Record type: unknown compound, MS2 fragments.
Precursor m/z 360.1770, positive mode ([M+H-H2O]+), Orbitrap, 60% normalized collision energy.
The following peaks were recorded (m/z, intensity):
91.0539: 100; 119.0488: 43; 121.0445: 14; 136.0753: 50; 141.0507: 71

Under [M+H-H2O]+, neutral M equals 360.1770 + 17.0033 = 377.1803 Da.
Q: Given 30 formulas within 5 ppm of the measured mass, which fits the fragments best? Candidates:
C21H25F2NO3 +0.1 ppm, 100%
C18H26F3NO4 -2.9 ppm, 100%
C14H22F3N7O2 +4.2 ppm, 100%
Fragment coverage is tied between C21H25F2NO3 and C18H26F3NO4; the assignment is C21H25F2NO3 (+0.1 ppm, RDBE 9).
Observed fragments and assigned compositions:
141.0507 C8H7F2+, loss of C13H17NO2
136.0753 C8H10NO+, loss of C13H14F2O
121.0445 C8H6F+, loss of C13H18FNO2
119.0488 C8H7O+, loss of C13H17F2NO
91.0539 C7H7+, loss of C14H17F2NO2; benzyl/tropylium
Candidate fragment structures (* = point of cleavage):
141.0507 *C(C)c1ccc(F)cc1F
136.0753 *NCC(O)c1ccc(*)cc1
ID: CC(C)Oc1ccc(C(O)CNC(=O)CC(C)c2ccc(F)cc2F)cc1  FORMULA: C21H25F2NO3
